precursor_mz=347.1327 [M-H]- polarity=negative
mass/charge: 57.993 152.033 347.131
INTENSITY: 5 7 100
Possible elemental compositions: C17H18F2N4O2 (+0.6 ppm), C11H24Cl2F2N6 (-2.2 ppm), C9H22F2N6O4S (+2.4 ppm), C10H15F3N10O (+5.0 ppm); 36 CHNOPSFCl formulas within 5 ppm
Molecular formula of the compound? C17H18F2N4O2
Key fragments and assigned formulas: 152.033 C5H4N4O2-; 57.993 CNO2-
Compound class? Pyrimidines and pyrimidine derivatives
SMILES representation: O=C(NO)c1cnc(NC2(c3ccccc3)CCC(F)(F)CC2)nc1
Which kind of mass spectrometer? Orbitrap ID-X
CE: 20% (normalized)
